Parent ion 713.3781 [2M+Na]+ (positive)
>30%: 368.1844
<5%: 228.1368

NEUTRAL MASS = 345.1940
FORMULA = C20H27NO4
PRECURSOR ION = C40H54N2NaO8+
RDBE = 8
GROUPS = carboxylic acid, amide, methoxy, benzene ring
SMILES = COc1ccccc1C1(CNC(=O)C2CCC(C(=O)O)C2)CCCC1
INSTRUMENT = Bruker timsTOF Pro 2
COLLISION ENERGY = 20/40/60 eV combined
CCS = 262.7
